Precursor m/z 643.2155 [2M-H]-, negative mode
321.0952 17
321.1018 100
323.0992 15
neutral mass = 322.1100
formula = C14H18N4O3S
instrument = Bruker timsTOF Pro 2
collision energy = 20 eV
